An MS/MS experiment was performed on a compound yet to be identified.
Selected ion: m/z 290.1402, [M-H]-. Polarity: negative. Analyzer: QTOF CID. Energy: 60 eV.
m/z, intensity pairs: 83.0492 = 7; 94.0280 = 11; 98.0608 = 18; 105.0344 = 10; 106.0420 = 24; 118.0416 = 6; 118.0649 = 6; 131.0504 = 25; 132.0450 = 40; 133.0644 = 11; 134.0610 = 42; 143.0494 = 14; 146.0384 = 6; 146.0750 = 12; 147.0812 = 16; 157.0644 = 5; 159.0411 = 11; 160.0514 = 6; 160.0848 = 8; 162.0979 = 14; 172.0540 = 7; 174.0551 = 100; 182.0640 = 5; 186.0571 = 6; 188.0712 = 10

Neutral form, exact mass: 291.1471
Identify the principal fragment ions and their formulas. 147.0812 C10H11O-, 146.0750 C10H10O-, 143.0494 C10H7O-, 134.0610 C8H8NO-, 132.0450 C8H6NO-, 131.0504 C9H7O-, 106.0420 C7H6O-, 98.0608 C5H8NO-
Molecular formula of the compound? C16H21NO4
Compute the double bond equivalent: 7
In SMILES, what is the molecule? COc1cc(C2(C(=O)N(C)C(C)C(=O)O)CC2)ccc1C
